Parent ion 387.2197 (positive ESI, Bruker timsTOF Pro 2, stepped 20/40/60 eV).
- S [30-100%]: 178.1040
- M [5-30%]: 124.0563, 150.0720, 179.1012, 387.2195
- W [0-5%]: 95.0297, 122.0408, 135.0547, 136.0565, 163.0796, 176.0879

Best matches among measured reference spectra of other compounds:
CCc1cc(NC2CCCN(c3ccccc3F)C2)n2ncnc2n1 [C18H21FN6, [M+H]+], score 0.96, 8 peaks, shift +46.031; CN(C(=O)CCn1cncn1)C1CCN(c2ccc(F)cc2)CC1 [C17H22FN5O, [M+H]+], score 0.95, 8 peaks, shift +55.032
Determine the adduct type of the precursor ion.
[M+H]+
Formulas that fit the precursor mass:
C21H27FN4O2 (+1.6 ppm), C21H35FOS2 (+2.8 ppm), C21H36ClO2P (-4.5 ppm); 66 CHNOPSFCl formulas within 10 ppm
Which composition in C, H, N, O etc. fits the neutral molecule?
C21H27FN4O2
Exercise: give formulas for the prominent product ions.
178.1040 C11H13FN+; 150.0720 C9H9FN+; 124.0563 C7H7FN+; 122.0408 C7H5FN+
Neutral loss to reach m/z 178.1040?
C10H15N3O2
Candidate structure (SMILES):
CC1Cc2c(C(=O)N(C)C3CCN(c4cccc(F)c4)CC3)n[nH]c2C(C)O1
